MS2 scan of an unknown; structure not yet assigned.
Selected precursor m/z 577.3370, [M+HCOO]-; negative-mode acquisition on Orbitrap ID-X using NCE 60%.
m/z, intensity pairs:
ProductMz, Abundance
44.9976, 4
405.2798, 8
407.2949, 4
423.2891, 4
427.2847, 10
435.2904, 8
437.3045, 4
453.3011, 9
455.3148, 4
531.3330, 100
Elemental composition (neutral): C31H48O7
What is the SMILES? COC(=O)C1(C)CCC2(C(=O)O)CCC3(C)C(=CCC4C5(C)CC(O)C(O)C(C)(CO)C5CCC43C)C2C1
Name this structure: Phytolaccagenin
Organism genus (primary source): Phytolacca
